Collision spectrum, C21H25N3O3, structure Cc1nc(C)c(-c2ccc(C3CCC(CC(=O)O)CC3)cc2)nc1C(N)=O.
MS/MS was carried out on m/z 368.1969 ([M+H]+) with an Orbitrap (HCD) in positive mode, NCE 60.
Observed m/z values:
```
67.054(9)
79.054(18)
81.070(100)
95.085(36)
129.070(5)
168.068(4)
183.092(60)
195.092(11)
```
